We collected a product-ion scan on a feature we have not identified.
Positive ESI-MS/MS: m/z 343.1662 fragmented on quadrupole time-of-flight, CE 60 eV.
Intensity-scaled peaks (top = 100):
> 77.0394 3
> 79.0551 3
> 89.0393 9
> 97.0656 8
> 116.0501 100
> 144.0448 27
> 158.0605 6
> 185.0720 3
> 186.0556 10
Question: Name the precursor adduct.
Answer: [M+H]+
Question: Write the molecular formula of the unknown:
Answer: C19H22N2O4
Question: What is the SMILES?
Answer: Cc1oc(-c2ccccc2)nc1C(=O)N1CCOC2(CCCOC2)C1
